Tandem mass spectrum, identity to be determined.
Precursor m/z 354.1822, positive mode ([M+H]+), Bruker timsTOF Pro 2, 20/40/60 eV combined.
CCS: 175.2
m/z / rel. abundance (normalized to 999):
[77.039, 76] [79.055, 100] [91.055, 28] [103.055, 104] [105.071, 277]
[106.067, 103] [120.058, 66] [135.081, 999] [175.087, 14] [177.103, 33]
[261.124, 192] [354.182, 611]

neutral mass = 353.1739
precursor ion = C20H24N3O3+
diagnostic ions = 91.055 = benzyl/tropylium; 77.039 = phenyl
formula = C20H23N3O3
rdbe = 11
groups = lactam; methoxy; urea; benzene ring
smiles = COc1ccc(CCNC(=O)NC2CCN(c3ccccc3)C2=O)cc1
